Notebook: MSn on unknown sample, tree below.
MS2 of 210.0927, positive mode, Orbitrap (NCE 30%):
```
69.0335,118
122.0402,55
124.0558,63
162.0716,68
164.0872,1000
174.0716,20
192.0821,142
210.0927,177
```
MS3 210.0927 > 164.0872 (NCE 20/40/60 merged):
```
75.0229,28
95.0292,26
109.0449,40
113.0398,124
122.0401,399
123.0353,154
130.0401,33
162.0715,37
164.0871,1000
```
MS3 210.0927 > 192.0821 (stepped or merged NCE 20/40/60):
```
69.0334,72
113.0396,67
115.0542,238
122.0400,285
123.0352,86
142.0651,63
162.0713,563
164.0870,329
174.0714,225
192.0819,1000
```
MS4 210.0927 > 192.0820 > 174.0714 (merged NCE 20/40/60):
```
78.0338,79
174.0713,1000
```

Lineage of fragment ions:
C11H13FNO2+ -(CH2O2)-> C10H11FN+
C11H13FNO2+ -(H2O)-> C11H11FNO+ -(H2O)-> C11H9FN+
Q: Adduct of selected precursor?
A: [M+H]+
Q: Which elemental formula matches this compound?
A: C11H12FNO2
Q: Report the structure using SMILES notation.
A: c1ccc(N2CCC(C(=O)O)C2)c(F)c1
